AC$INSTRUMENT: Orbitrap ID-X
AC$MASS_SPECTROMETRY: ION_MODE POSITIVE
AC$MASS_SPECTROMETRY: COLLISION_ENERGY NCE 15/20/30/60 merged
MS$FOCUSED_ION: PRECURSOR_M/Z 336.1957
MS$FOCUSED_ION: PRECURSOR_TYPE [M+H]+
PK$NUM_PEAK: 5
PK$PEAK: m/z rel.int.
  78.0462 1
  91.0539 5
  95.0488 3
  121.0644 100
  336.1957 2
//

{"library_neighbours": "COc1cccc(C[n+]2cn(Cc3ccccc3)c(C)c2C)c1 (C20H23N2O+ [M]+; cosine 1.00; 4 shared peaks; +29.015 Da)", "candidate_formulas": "C14H26F5NO2 (+0.2 ppm), C22H25NO2 (-0.3 ppm), C15H25N7S (-2.4 ppm); 14 CHNOPSFCl formulas within 5 ppm", "formula": "C22H25NO2", "fragments": "121.0644 C8H9O+, 91.0539 C7H7+", "smiles": "COc1ccc(CNCCC(c2ccc(C)cc2)c2ccco2)cc1"}
